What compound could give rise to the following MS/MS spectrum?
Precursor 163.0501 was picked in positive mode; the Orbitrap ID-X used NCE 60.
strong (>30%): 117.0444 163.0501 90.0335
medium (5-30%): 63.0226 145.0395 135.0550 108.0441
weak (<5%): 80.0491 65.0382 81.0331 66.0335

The [M+H]+ assignment implies a neutral mass of 163.0501 - 1.0073 = 162.0428 Da.
Got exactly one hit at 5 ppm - C8H6N2O2, -0.6 ppm error, RDBE 7.
Product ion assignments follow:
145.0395 C8H5N2O+, loss of water (H2O)
135.0550 C7H7N2O+, loss of carbon monoxide (CO)
117.0444 C7H5N2+, loss of formic acid (or H2O + CO) (CH2O2)
Q: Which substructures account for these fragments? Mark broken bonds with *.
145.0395 *C(=O)c1c[nH]c2cccnc12
117.0444 *c1c[nH]c2cccnc12
Taken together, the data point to O=C(O)c1c[nH]c2cccnc12 (C8H6N2O2).
